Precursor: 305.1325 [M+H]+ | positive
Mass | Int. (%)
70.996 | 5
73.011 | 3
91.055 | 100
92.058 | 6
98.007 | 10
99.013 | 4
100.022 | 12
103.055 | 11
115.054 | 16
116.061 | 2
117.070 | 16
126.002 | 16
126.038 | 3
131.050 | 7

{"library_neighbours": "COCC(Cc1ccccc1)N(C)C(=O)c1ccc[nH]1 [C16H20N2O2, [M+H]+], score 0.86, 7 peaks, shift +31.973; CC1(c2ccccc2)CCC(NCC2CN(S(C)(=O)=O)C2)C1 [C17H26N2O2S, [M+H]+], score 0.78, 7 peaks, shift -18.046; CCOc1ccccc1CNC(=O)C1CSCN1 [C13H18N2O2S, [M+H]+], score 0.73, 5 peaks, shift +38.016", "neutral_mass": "304.1245", "formula": "C16H20N2O2S", "smiles": "COCC(Cc1ccccc1)N(C)C(=O)c1scnc1C", "name": "N-(1-methoxy-3-phenylpropan-2-yl)-N,4-dimethyl-1,3-thiazole-5-carboxamide", "instrument": "Bruker timsTOF Pro 2", "collision_energy": "60 eV", "ccs": "167.2"}
